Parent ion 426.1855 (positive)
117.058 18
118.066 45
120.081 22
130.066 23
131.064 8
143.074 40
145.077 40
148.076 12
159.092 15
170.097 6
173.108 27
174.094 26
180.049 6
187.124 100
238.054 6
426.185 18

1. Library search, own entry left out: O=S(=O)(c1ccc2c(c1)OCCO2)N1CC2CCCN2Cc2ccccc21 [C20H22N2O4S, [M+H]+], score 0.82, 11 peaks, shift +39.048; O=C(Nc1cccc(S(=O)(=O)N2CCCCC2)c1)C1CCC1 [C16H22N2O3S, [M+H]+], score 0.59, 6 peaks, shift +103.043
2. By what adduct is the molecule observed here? [M+H]+
3. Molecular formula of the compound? C23H27N3O3S
4. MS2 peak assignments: 187.124 C12H15N2+; 143.074 C10H9N+; 118.066 C8H8N+
5. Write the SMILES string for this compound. CC(=O)N1c2ccc(S(=O)(=O)N3CC4CCCN4Cc4ccccc43)cc2CC1C
6. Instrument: Bruker timsTOF Pro 2
7. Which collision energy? 40 eV
8. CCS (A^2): 202.6
